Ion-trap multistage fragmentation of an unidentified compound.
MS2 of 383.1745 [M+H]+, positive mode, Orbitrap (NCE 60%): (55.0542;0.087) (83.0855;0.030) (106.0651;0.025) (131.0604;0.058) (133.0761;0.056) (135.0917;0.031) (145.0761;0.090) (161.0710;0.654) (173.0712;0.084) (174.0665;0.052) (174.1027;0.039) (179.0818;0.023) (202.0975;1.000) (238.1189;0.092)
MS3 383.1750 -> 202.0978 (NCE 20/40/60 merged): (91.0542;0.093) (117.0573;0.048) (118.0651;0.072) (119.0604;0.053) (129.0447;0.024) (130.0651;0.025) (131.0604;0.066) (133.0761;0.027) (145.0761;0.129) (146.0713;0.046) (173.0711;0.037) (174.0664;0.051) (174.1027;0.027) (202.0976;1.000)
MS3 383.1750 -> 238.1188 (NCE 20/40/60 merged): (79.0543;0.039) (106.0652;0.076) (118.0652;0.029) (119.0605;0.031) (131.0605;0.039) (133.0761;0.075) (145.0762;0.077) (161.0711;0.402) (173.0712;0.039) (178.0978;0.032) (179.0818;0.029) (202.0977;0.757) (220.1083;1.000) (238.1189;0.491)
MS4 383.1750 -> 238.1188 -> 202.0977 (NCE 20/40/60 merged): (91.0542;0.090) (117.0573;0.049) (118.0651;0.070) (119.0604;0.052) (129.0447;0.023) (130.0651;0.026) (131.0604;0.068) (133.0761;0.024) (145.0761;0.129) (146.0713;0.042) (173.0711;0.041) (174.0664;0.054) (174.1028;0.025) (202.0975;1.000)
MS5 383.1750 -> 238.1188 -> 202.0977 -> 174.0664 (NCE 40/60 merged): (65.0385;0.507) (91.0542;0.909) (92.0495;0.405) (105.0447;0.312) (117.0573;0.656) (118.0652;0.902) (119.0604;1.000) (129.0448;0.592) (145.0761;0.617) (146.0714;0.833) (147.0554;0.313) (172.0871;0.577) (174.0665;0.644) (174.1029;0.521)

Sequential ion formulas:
C17H27N4O4S+ -(C6H15NO3S)-> C11H12N3O+
Formula: C17H26N4O4S
Smiles: CC(=O)NCC1CCn2ncc(C(=O)NS(=O)(=O)C3CCCCC3)c2C1
